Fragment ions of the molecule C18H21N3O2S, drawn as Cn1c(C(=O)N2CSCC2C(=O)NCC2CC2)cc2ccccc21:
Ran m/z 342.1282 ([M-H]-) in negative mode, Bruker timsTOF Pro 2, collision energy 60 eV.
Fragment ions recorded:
82.997 7 C4H3S-
114.039 32 C5H8NS-
116.052 20 C8H6N-
130.066 100 C9H8N-
130.070 30 C6H12NS-
156.049 81 C7H10NOS-
165.067 10 C8H9N2O2-
199.086 25 C12H11N2O-
Collision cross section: 181.2
